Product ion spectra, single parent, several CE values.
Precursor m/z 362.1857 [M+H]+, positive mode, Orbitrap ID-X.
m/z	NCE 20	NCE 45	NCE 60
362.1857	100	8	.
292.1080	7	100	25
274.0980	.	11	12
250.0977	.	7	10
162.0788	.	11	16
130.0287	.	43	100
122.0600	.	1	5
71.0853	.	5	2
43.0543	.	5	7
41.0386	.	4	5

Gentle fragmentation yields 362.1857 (C22H24N3O2+) as the main ion, while stronger fragmentation makes 130.0287 (C8H4NO+) the main ion.
Peak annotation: 292.1080 C17H14N3O2+; 274.0980 C17H12N3O+; 250.0977 C15H12N3O+; 162.0788 C9H10N2O+; 130.0287 C8H4NO+
Best-fit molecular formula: C22H23N3O2
Tentative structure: CC(C)CCN1C(=O)CCc2cc(NC(=O)c3ccc(C#N)cc3)ccc21
